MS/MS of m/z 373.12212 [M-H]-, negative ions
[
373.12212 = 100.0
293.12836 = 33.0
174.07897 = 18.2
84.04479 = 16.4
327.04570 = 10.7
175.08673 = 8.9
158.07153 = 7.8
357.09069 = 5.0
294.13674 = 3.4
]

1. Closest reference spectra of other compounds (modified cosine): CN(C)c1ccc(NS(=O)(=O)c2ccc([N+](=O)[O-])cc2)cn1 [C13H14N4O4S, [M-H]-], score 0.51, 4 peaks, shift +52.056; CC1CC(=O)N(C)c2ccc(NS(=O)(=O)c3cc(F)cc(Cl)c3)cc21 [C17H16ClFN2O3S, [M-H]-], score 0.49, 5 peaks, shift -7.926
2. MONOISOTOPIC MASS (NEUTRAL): 374.1300
3. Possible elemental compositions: C18H24ClFO5 (-0.6 ppm), C19H22N2O4S (-1.7 ppm), C23H14N6 (+3.7 ppm); 61 CHNOPSFCl formulas within 5 ppm
4. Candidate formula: C19H22N2O4S
5. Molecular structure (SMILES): C1CCN(c2ccc(NS(=O)(=O)c3cc(C)c(C)cc3OC)cc2)C1=O
6. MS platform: Orbitrap ID-X
7. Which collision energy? merged NCE 20/60
